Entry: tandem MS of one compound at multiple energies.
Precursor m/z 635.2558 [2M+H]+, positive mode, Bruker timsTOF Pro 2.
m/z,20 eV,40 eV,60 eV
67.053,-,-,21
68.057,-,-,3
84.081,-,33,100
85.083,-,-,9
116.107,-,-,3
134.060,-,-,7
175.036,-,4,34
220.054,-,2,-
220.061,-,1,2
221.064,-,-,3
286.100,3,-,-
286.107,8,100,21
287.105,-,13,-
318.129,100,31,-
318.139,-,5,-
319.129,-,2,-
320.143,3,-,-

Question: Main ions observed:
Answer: 84.081 C5H10N+; 67.053 C5H7+
Question: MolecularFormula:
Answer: C15H18F3NO3
Question: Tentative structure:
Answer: COCC1CCC1NC(=O)Cc1cccc(OC(F)(F)F)c1
Question: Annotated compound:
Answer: N-[(1R,2S)-2-(methoxymethyl)cyclobutyl]-2-[3-(trifluoromethoxy)phenyl]acetamide
